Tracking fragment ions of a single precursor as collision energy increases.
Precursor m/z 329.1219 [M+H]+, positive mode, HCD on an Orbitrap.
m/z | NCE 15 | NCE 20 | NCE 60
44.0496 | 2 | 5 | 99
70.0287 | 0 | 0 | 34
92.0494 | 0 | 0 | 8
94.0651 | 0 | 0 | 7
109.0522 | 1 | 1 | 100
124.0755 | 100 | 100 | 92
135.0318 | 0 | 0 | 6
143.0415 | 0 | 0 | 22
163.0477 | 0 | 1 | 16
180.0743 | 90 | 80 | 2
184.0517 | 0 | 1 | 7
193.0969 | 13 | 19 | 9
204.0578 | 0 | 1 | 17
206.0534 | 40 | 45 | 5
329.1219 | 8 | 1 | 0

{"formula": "C14H15F3N4O2", "smiles": "COc1cccc(NC(=O)NCCn2ccc(C(F)(F)F)n2)c1"}
